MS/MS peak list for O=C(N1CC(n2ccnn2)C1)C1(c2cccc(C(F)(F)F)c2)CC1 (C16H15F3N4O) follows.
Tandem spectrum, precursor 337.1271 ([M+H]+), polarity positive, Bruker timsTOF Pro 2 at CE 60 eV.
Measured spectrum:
**LARGE, above 30% of base peak** 145.046 165.052
**MEDIUM, 5-30%** 115.055 116.062 164.044 183.042 185.058
**SMALL, below 5%** 159.042
Collision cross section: 174.7
